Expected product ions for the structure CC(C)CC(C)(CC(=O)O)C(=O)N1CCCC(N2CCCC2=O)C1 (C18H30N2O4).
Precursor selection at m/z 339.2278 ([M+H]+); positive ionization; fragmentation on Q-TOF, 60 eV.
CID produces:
Strong (above 30% of base peak): [84.0816 [C5H10N+]]
Medium (5-30%): [83.0866 [C6H11+]	86.0603 [C4H8NO+]	98.0600 [C5H8NO+]	110.0603 [C6H8NO+]	169.1352 [C9H17N2O+]]
Weak (below 5%): [91.0549 [C7H7+]	124.0766 [C7H10NO+]]
Ion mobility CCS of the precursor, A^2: 179.6
